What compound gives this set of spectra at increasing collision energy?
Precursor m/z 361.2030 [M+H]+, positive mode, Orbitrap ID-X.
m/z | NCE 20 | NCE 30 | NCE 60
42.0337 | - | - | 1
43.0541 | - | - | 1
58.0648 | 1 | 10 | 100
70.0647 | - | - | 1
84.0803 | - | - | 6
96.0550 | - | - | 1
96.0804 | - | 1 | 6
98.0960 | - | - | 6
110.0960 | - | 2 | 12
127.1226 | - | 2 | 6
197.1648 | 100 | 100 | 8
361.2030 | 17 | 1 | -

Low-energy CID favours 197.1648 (C11H21N2O+), whereas high-energy CID favours 58.0648 (C3H8N+).
FORMULA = C19H25FN4O2
SMILES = CC(C)C(=O)NCC1CCCN(Cc2nc(-c3ccc(F)cc3)no2)C1
